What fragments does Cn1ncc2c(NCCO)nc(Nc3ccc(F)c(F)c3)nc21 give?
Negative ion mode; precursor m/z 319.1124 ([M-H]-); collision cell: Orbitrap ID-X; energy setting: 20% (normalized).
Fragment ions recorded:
**large [>30%]** 319.1115 [C14H13F2N6O-]
**medium [5-30%]** 153.0262
**small [<5%]** 289.1009 [C13H11F2N6-],301.1006 [C14H11F2N6-]
